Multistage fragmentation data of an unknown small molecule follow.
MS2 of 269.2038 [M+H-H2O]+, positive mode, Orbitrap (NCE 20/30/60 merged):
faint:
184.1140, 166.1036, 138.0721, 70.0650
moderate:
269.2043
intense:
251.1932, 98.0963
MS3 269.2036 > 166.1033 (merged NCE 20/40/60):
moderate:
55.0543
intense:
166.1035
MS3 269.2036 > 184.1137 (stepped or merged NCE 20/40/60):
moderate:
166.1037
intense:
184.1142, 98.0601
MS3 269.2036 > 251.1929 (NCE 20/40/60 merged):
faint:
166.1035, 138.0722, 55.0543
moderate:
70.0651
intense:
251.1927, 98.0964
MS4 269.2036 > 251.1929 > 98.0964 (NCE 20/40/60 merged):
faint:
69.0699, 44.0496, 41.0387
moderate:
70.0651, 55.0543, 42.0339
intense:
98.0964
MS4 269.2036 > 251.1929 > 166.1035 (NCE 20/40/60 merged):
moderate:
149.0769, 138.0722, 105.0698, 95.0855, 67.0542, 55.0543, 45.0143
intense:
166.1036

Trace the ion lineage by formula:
C13H26BN2O3+ -(C5H13NO)-> C8H13BNO2+
C13H26BN2O3+ -(C5H11N)-> C8H15BNO3+
C13H26BN2O3+ -(H2O)-> C13H24BN2O2+ -(C7H12BNO2)-> C6H12N+
C13H26BN2O3+ -(H2O)-> C13H24BN2O2+ -(C5H11N)-> C8H13BNO2+
Formula: C13H27BN2O4
Name: Arginase inhibitor 1
Smiles: NC(CCCCB(O)O)(CCN1CCCCC1)C(=O)O
